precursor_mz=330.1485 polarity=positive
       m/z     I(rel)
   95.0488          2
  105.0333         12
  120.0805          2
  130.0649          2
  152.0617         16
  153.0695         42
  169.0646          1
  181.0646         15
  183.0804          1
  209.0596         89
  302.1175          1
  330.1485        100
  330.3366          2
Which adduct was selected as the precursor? [M+H]+. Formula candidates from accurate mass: C14H20F5NO2 (-0.6 ppm), C14H23N3O4S (+0.9 ppm), C22H19NO2 (-1.1 ppm), C17H22F3NS (-3.9 ppm), C19H20FNO3 (-4.6 ppm); 24 CHNOPSFCl formulas within 5 ppm. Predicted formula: C22H19NO2. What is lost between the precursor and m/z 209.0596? C8H11N. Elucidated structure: CCc1ccccc1NC(=O)c1ccc(C(=O)c2ccccc2)cc1. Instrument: Orbitrap ID-X. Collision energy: stepped or merged NCE 20/45/60.
